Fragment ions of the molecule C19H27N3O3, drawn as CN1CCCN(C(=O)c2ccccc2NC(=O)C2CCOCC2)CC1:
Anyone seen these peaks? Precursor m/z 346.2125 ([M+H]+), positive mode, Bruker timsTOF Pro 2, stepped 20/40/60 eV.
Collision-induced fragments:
MZ=83.0496|INT=5 = C5H7O+,MZ=87.0923|INT=3 = C4H11N2+,MZ=92.0502|INT=3 = C6H6N+,MZ=115.1237|INT=51 = C6H15N2+,MZ=120.0452|INT=18 = C7H6NO+,MZ=132.0449|INT=2 = C8H6NO+,MZ=146.0245|INT=5 = C8H4NO2+,MZ=158.0607|INT=2 = C10H8NO+,MZ=186.0558|INT=4 = C11H8NO2+,MZ=186.0921|INT=5 = C12H12NO+,MZ=188.0714|INT=11 = C11H10NO2+,MZ=196.0768|INT=3 = C13H10NO+,MZ=214.0866|INT=15 = C13H12NO2+,MZ=232.0977|INT=100 = C13H14NO3+,MZ=234.1605|INT=8 = C13H20N3O+,MZ=346.2130|INT=82 = C19H28N3O3+
